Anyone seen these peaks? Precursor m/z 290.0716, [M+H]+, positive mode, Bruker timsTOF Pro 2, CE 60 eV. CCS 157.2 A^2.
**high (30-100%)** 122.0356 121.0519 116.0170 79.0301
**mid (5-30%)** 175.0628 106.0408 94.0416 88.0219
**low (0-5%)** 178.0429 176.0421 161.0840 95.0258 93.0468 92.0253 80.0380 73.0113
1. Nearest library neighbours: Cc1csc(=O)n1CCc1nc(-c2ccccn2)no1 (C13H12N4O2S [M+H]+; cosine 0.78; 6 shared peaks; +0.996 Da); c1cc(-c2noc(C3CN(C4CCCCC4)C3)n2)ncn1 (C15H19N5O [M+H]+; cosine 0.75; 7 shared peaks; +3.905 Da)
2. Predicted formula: C12H11N5O2S
3. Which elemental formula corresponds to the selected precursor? C12H12N5O2S+
4. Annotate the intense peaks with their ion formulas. 175.0628 C8H7N4O+; 121.0519 C5H5N4+; 116.0170 C4H6NOS+; 88.0219 C3H6NS+; 79.0301 C4H3N2+
5. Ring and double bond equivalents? 10
6. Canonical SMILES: O=c1scc(C)n1CCc1nc(-c2cnccn2)no1
